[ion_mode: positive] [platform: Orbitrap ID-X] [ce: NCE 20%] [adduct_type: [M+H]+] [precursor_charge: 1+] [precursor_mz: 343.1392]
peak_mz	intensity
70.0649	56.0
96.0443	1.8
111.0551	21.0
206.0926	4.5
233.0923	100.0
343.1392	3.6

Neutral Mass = 342.1328
Formula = C17H18N4O4
Rdbe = 11
Smiles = Cc1nccc(OC2CCN(C(=O)Nc3ccc4c(c3)OCO4)C2)n1
Name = N-(2H-1,3-benzodioxol-5-yl)-3-[(2-methylpyrimidin-4-yl)oxy]pyrrolidine-1-carboxamide
